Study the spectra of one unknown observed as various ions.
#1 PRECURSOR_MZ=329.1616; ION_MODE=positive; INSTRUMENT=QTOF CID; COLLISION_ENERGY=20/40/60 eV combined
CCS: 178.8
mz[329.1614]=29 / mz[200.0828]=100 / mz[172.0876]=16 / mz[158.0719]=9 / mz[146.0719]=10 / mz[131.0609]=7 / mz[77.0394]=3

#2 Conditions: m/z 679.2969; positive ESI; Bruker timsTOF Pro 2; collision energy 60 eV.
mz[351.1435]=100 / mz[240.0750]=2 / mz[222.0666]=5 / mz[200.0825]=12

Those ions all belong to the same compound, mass 328.1543 from 329.1616 as [M+H]+, 328.1538 from 679.2969 as [2M+Na]+.
1. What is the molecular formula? C17H20N4O3
2. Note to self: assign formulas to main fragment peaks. from the [2M+Na]+ precursor, 351.1435 C17H20N4NaO3+; 222.0666 C13H8N3O+; 200.0825 C11H10N3O+
3. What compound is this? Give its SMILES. CC1(C(=O)O)CCN(C(=O)CCc2nncn2-c2ccccc2)C1
